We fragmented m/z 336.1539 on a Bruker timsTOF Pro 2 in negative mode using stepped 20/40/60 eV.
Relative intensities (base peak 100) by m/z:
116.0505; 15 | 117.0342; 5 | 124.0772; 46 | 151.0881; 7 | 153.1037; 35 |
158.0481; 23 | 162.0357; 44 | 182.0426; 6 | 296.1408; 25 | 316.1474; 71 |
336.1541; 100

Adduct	[M-H]-
Candidate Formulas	C12H27N5O2S2 (+1.7 ppm), C8H23F3N7O2P (+2.6 ppm), C17H21F2N3O2 (+2.9 ppm), C19H28ClNS (-5.7 ppm); 35 CHNOPSFCl formulas within 10 ppm
Formula	C17H21F2N3O2
Precursor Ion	C17H20F2N3O2-
Fragments	316.1474 C17H19FN3O2-; 296.1408 C17H18N3O2-; 162.0357 C9H5FNO-; 158.0481 C9H6N2O-; 153.1037 C8H13N2O-; 151.0881 C8H11N2O-; 124.0772 C7H10NO-; 116.0505 C8H6N-
Neutral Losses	FH (hydrogen fluoride) to 316.1474
Name	rac-(4aR,7aS)-N-(2,2-difluoro-1-phenylethyl)-6-methyl-5-oxo-octahydro-1H-pyrrolo[3,4-b]pyridine-1-carboxamide
Smiles	CN1CC2C(CCCN2C(=O)NC(c2ccccc2)C(F)F)C1=O
